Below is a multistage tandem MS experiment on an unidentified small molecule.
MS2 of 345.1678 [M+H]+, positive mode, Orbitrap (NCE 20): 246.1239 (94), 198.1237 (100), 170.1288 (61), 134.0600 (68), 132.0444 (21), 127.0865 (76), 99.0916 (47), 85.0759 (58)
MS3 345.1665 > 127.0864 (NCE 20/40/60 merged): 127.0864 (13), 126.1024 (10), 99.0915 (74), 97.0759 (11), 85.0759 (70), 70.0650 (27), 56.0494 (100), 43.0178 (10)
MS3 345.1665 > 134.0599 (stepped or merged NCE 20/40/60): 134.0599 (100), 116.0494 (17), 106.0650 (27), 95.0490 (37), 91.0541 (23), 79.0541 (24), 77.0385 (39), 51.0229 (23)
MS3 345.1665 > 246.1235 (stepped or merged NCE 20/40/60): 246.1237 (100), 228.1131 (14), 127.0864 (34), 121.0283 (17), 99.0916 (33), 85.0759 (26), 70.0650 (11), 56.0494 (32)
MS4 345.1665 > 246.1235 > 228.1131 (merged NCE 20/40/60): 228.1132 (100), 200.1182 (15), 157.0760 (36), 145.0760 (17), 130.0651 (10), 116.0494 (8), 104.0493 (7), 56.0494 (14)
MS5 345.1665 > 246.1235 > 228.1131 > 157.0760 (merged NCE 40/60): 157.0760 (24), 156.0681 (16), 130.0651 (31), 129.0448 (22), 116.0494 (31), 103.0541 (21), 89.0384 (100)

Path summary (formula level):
C16H21N6O3+ -(C10H10N4O2)-> C6H11N2O+
FORMULA: C16H20N6O3
SMILES: CCNC(=O)N1CCN(C(=O)Cn2nnc3ccccc3c2=O)CC1
